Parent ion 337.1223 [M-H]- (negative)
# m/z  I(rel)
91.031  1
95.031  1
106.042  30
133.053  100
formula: C17H15FN6O
precursor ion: C17H14FN6O-
groups: urea; benzene ring; pyridine; aryl fluoride
smiles: N(C(=O)NC1CC1c1ccc(F)cc1)c1cccnc1-n1cncn1
instrument: Bruker timsTOF Pro 2
collision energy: 60 eV
ccs: 182.0
